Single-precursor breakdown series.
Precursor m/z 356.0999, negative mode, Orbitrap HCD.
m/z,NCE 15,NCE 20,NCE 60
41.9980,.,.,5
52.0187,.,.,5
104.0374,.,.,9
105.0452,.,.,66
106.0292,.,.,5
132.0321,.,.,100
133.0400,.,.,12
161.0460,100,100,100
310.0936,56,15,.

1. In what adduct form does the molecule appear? [M+HCOO]-
2. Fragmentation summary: 310.0936 C15H12N5O3-; 133.0400 C7H5N2O-; 105.0452 C6H5N2-
3. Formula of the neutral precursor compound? C15H13N5O3
4. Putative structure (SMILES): COc1ccc(NC(=O)Nc2ccc3[nH]nnc(=O)c3c2)cc1
